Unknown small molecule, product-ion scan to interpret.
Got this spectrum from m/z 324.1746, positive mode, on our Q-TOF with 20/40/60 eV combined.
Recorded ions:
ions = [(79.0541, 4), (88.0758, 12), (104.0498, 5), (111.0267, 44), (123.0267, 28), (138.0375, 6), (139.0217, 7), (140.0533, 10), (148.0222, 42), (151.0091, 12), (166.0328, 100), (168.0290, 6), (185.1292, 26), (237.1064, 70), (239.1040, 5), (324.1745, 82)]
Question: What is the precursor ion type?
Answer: [M+H]+
Question: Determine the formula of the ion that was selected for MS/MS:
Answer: C16H26N3O2S+
Question: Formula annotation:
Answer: C16H25N3O2S
Question: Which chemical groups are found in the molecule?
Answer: tertiary amine; urea; morpholine; thiophene
Question: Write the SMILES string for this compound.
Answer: CC(C)(CNC(=O)N1CCc2sccc2C1)N1CCOCC1
Question: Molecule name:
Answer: N-[2-methyl-2-(morpholin-4-yl)propyl]-4H,5H,6H,7H-thieno[3,2-c]pyridine-5-carboxamide
